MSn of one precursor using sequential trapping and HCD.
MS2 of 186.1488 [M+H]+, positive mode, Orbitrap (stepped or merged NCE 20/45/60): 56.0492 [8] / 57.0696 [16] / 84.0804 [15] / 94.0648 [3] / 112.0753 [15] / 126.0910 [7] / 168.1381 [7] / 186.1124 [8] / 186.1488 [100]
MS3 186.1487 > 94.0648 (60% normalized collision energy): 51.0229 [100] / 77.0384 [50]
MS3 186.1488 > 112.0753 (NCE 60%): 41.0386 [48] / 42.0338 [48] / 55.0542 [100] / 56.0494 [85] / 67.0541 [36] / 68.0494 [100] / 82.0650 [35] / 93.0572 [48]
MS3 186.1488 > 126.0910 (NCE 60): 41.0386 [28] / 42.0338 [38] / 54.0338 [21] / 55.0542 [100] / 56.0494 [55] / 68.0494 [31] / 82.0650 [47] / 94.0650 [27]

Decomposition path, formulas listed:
C10H20NO2+ -(C4H12O2)-> C6H8N+
C10H20NO2+ -(C4H10O)-> C6H10NO+
C10H20NO2+ -(C3H8O)-> C7H12NO+
Q: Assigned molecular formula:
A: C10H19NO2
Q: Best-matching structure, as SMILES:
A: CC(C)CN1CCC(C(=O)O)CC1
